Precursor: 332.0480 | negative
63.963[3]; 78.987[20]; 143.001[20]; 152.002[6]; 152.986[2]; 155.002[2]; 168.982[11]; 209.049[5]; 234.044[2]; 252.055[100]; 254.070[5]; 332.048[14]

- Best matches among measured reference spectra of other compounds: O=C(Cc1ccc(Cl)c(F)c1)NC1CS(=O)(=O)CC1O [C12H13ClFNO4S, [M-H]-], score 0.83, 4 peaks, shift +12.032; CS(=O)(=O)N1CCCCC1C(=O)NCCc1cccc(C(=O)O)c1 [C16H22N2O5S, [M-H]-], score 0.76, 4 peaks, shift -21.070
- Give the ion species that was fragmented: [M-H]-
- Monoisotopic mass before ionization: 333.0550
- What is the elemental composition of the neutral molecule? C12H16ClN3O4S
- Structural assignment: CS(=O)(=O)N1CCCCC1C(=O)Nc1ncc(Cl)cc1O
- MS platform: Bruker timsTOF Pro 2
- Collision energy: 20/40/60 eV combined
- Collision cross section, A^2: 171.1
